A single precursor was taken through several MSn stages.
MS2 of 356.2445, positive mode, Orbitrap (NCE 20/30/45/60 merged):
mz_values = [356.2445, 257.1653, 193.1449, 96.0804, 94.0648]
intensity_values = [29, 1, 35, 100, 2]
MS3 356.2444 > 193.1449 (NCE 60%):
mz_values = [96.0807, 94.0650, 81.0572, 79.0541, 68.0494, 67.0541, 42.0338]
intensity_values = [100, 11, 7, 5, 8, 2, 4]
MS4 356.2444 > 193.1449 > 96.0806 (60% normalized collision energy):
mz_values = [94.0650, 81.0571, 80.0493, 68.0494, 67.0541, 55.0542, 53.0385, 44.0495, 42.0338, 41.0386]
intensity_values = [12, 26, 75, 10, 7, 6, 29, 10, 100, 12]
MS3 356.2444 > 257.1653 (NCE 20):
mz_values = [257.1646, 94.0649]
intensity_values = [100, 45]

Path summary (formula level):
C20H30N5O+ -(C10H13NO)-> C10H17N4+ -(C4H7N3)-> C6H10N+
C20H30N5O+ -(C4H9N3)-> C16H21N2O+
Q: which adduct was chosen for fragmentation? [M+H]+. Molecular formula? C20H29N5O. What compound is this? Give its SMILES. CCn1cnnc1C1CCN(CC(=O)N(c2ccccc2)C(C)C)CC1.
